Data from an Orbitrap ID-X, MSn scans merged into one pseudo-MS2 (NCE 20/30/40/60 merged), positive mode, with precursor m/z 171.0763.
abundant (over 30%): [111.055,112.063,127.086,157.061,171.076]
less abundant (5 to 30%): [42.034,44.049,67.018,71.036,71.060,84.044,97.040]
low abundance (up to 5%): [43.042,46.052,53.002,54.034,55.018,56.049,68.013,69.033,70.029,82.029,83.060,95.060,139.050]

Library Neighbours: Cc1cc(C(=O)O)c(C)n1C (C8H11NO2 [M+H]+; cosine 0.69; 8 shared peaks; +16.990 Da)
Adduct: [M+H]+
Candidate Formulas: C5H12F2N2S (+0.6 ppm), C7H10N2O3 (-0.7 ppm)
Formula: C7H10N2O3
Fragments: 157.061 C6H9N2O3+, 127.086 C6H11N2O+, 112.063 C5H8N2O+, 111.055 C5H7N2O+, 97.040 C4H5N2O+
Groups: carboxylic acid; methoxy; pyrazole
Name: 5-methoxy-1,3-dimethyl-1H-pyrazole-4-carboxylic acid
Smiles: COc1c(C(=O)O)c(C)nn1C
